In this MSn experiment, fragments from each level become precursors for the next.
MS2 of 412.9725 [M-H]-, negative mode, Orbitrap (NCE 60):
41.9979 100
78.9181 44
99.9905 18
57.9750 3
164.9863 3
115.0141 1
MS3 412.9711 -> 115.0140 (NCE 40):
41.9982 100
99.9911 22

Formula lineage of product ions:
C14H11BrFN4O3S- -(C11H8BrFN2S)-> C3H3N2O3-
1. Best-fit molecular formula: C14H12BrFN4O3S
2. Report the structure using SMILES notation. COC(=O)NNC(=O)c1nc(SCc2ccc(F)cc2)ncc1Br
